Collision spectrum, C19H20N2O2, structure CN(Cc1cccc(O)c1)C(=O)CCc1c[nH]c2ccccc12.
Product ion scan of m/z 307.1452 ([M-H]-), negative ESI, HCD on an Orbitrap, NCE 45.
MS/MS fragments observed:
178.087 100 [C10H12NO2-]
160.076 24 [C10H10NO-]
136.076 17 [C8H10NO-]
72.045 13 [C3H6NO-]
107.050 13 [C7H7O-]
145.053 5 [C9H7NO-]
119.050 3 [C8H7O-]
106.042 2 [C7H6O-]
